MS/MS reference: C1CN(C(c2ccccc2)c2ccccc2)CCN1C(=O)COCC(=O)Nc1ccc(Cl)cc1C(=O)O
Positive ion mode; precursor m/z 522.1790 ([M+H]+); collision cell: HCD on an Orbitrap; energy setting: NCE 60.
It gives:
| m/z | rel. int. | ion |
|---|---|---|
| 152.0622 | 11 |  |
| 165.0701 | 13 | C13H9+ |
| 166.0780 | 5 | C13H10+ |
| 167.0858 | 100 | C13H11+ |
